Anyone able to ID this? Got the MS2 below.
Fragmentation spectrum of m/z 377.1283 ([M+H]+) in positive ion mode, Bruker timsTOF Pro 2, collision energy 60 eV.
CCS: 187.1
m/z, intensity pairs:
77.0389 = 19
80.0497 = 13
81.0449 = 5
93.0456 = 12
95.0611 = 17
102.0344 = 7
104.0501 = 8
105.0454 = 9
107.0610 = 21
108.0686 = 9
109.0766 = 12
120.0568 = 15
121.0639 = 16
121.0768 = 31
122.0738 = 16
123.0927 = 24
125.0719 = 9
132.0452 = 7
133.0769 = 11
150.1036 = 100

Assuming [M+H]+, subtracting the adduct gives 377.1283 - 1.0073 = 376.1210 Da for the neutral.
How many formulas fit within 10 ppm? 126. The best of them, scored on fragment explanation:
C17H17F5N2O2 0.0 ppm, 100%
C25H16N2O2 -0.4 ppm, 100%
C10H20N10O2S2 -0.5 ppm, 100%
C17H20N4O4S +1.3 ppm, 100%
C18H16N8S -2.2 ppm, 100%
C17H20N4O4S and C25H16N2O2 tie on the fragments. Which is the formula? C17H20N4O4S (+1.3 ppm, RDBE 10).
Given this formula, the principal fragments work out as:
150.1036 C8H12N3+, loss of C9H9NO4S
123.0927 C7H11N2+, loss of C10H10N2O4S
121.0768 C7H9N2+, loss of C10H12N2O4S
107.0610 C6H7N2+, loss of C11H14N2O4S
77.0389 C6H5+, loss of C11H16N4O4S; phenyl
Confirmed: CCn1cc(C2CN(S(=O)(=O)Cc3noc4ccccc34)CCO2)cn1 (C17H20N4O4S).
